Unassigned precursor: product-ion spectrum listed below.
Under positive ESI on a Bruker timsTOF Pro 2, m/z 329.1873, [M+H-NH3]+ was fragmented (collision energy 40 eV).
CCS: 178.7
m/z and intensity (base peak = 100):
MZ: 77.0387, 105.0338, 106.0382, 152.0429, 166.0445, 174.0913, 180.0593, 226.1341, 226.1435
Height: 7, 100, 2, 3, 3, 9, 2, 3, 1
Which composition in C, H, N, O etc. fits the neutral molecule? C19H27N3O3
Structure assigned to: 4-hydroxy-1-{[3-(piperidine-1-carbonyl)phenyl]methyl}piperidine-4-carboxamide
Compound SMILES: NC(=O)C1(O)CCN(Cc2cccc(C(=O)N3CCCCC3)c2)CC1
